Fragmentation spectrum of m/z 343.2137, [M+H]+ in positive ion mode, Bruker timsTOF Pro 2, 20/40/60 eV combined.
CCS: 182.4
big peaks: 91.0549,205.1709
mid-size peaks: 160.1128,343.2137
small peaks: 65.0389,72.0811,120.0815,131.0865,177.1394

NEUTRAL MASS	342.2056
PRECURSOR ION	C19H27N4O2+
FRAGMENTS	205.1709 C13H21N2+, 160.1128 C11H14N+, 91.0549 C7H7+
FORMULA	C19H26N4O2
RDBE	9
SMILES	CCN(C(=O)NCc1cc(C)no1)C1CCN(Cc2ccccc2)C1
NAME	3-(1-benzylpyrrolidin-3-yl)-3-ethyl-1-[(3-methyl-1,2-oxazol-5-yl)methyl]urea
